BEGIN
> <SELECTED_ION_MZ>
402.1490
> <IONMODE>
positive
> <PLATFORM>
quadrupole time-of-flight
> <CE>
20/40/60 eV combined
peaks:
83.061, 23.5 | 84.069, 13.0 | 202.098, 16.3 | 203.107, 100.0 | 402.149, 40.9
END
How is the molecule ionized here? [M+H]+. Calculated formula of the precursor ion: C20H24N3O4S+. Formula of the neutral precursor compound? C20H23N3O4S. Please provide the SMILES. CCOc1ccc(S(=O)(=O)Nc2c(C)n(C)n(-c3ccccc3)c2=O)cc1C.
